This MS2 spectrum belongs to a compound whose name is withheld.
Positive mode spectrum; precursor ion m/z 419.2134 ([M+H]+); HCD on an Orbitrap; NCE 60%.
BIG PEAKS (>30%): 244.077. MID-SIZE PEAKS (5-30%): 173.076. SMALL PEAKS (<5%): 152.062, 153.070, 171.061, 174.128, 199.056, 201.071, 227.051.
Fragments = 244.077 C14H11FNO2+, 173.076 C12H10F+, 153.070 C12H9+
Formula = C26H27FN2O2
Rdbe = 14
Class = Benzenoids > Benzene and substituted derivatives > Diphenylethers
Name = Aticaprant
Smiles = c1c(C)cc(C)cc1C1CCCN1Cc1ccc(Oc2ccc(C(N)=O)cc2F)cc1
